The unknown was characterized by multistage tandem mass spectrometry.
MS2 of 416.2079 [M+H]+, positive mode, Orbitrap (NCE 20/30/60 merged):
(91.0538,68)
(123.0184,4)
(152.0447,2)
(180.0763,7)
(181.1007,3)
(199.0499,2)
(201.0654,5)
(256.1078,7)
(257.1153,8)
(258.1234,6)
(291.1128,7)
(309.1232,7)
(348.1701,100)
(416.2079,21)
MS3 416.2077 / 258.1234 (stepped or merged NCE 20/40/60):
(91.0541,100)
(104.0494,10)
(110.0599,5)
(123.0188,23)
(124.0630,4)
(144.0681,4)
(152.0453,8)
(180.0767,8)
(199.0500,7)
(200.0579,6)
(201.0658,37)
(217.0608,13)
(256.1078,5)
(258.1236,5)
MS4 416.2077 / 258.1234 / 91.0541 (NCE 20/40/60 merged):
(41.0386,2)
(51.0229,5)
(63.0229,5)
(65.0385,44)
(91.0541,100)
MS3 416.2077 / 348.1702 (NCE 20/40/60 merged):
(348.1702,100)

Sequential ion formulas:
C24H26N5O2+, minus C10H10N2 gives C14H16N3O2+, minus C7H9N3O2 gives C7H7+
C24H26N5O2+, minus C3H4N2 gives C21H22N3O2+
Question: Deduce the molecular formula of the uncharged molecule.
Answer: C24H25N5O2
Question: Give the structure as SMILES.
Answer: O=C(NCCCn1ccnc1)c1cn(Cc2ccccc2)nc1OCc1ccccc1
